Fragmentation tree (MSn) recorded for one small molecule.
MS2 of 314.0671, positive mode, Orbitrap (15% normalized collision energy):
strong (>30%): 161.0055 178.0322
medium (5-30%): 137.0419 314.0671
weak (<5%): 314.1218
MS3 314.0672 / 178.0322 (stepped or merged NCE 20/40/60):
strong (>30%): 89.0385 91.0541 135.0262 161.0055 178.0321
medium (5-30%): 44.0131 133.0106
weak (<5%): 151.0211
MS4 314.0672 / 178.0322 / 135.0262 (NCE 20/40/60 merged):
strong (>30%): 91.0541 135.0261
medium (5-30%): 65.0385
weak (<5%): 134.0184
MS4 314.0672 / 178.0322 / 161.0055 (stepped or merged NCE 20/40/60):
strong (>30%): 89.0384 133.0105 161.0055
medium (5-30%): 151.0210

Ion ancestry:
C17H16NOS2+, minus C8H8S gives C9H8NOS+, minus CHNO gives C8H7S+
C17H16NOS2+, minus C8H8S gives C9H8NOS+, minus H3N gives C9H5OS+
Adduct: [M+H]+
Formula: C17H15NOS2
Smiles: O=C(NCC1(c2ccsc2)CC1)c1cc2ccccc2s1
